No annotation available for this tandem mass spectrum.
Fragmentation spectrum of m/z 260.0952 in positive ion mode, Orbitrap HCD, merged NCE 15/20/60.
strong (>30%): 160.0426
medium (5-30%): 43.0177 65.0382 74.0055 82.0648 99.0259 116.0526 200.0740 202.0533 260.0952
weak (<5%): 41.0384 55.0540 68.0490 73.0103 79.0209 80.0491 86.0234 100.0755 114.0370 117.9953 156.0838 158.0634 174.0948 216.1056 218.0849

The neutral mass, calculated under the [M+H]+ assumption, is 260.0952 - 1.0073 = 259.0879 Da.
Only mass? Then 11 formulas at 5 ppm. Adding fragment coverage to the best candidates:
C11H17NO4S +0.4 ppm, 100%
C9H11F2N5O2 -0.6 ppm, 72%
C12H10FN5O +3.8 ppm, 70%
C12H13N5S -4.8 ppm, 36%
Anyone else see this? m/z 116.0526 fits C5H10NS+ from C11H17NO4S but nothing from C9H11F2N5O2.
C11H17NO4S explains the most fragment signal, so it is taken as the formula (+0.4 ppm, 4 rings plus double bonds).
Explained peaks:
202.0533 C8H12NO3S+, loss of C3H6O
200.0740 C9H14NO2S+, loss of C2H4O2
160.0426 C6H10NO2S+, loss of C5H8O2
99.0259 C5H7S+, loss of C6H11NO4
82.0648 C5H8N+, loss of C6H10O4S
Substructures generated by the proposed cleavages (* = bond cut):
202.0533 *C(=O)N1CC(SC(C)=O)CC1CO
200.0740 *CC1CC(S*)CN1C(=O)OCC=C
The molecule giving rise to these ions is C=CCOC(=O)N1CC(SC(C)=O)CC1CO (C11H17NO4S).
Stereochemistry: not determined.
